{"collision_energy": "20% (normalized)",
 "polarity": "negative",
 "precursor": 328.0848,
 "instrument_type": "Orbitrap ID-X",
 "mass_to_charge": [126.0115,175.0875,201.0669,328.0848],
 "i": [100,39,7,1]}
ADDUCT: [M-H]-
NEUTRAL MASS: 329.0931
FORMULA: C17H16ClN3O2
FRAGMENTS: 201.0669 C11H9N2O2-, 175.0875 C10H11N2O-, 126.0115 C6H5ClN-
SMILES: O=C(Nc1ccc(Cl)cc1)Nc1ccc(N2CCCC2=O)cc1
